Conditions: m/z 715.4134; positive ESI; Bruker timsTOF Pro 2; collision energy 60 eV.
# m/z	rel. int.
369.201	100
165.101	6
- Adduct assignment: [2M+Na]+
- Give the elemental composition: C17H26N6O2
- Composition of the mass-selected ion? C34H52N12NaO4+
- Interpreted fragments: 369.201 C17H26N6NaO2+; 165.101 C7H14N2NaO+
- Annotated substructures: amide; urea; piperidine; pyrimidine
- SMILES: CC(=O)NC1CCCN(C(=O)NC2CCN(c3ncccn3)CC2)C1
